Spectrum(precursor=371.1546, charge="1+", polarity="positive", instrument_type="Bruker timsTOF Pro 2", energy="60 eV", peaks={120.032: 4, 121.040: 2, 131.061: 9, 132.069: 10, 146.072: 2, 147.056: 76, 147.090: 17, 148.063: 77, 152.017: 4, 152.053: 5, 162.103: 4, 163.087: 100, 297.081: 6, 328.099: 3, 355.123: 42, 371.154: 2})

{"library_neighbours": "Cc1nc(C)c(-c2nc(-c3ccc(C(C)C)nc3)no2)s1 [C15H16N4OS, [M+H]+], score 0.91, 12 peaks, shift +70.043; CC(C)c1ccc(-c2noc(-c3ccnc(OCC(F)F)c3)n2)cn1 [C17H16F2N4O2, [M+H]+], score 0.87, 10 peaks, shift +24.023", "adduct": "[M+H]+", "candidate_formulas": "C19H22N4O2S (+2.6 ppm), C11H26N6O4S2 (+4.4 ppm), C10H21F2N8O3P (+8.4 ppm); 91 CHNOPSFCl formulas within 10 ppm", "formula": "C19H22N4O2S", "fragments": "355.123 C18H19N4O2S+; 297.081 C15H13N4OS+; 162.103 C9H12N3+; 152.053 C8H10NS+; 152.017 C7H6NOS+", "groups": "pyridine; thiazole", "smiles": "Cc1nc(C2CCCOC2)sc1-c1nc(-c2ccc(C(C)C)nc2)no1"}
